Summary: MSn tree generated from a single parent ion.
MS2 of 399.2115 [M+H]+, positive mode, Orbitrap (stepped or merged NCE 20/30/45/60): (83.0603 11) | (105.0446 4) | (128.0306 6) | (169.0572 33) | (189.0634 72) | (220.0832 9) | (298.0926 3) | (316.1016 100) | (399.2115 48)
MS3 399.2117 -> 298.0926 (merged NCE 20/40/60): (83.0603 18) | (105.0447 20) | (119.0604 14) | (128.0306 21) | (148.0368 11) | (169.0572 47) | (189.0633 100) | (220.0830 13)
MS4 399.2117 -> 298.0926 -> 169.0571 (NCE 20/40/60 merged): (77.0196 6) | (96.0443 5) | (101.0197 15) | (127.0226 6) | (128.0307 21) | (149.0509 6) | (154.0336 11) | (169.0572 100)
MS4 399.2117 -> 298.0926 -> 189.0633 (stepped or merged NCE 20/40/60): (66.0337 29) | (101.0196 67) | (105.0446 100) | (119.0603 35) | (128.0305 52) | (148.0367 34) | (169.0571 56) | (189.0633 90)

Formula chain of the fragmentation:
C18H26F3N6O+ -(C6H15N)-> C12H11F3N5O+ -(C4H4FN3O)-> C8H7F2N2+
C18H26F3N6O+ -(C6H15N)-> C12H11F3N5O+ -(C4H3N3O)-> C8H8F3N2+
Which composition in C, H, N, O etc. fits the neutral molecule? C18H25F3N6O. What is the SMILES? CCCN(CCC)C(=O)c1cc2n(n1)C(C(F)(F)F)CC(c1cnn(C)c1)N2.
